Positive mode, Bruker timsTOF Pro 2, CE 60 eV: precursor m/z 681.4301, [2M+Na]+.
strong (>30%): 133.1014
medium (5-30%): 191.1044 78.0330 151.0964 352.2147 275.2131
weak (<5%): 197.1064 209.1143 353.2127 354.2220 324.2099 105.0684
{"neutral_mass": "329.2216", "formula": "C18H27N5O", "fragments": "133.1014 C10H13+", "smiles": "COC1CCCN(c2nnnn2Cc2c(C)cc(C)cc2C)CC1"}
